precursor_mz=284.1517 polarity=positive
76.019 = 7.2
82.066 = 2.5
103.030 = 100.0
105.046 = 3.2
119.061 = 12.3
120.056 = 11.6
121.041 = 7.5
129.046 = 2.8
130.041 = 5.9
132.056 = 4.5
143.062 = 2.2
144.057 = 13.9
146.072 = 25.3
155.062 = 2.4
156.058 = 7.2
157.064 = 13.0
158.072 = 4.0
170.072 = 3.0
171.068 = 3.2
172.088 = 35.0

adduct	[M+H]+
neutral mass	283.1433
formula	C15H17N5O
groups	tertiary amine; nitrile; pyridine; piperazine
smiles	Cc1cc(CN2CCN(c3ccc(C#N)cn3)CC2)no1
instrument	Bruker timsTOF Pro 2
collision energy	60 eV
